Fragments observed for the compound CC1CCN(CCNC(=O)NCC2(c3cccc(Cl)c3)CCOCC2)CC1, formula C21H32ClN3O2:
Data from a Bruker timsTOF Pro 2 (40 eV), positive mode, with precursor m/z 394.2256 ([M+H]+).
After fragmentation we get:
Dominant (>30%): [169.1343, 295.1216]
Intermediate (5-30%): [87.0565, 99.0565, 125.0162, 126.1287, 143.1553, 163.0319, 394.2275]
Minor (<5%): [165.0477, 179.0628, 191.0633]
CCS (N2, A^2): 194.2
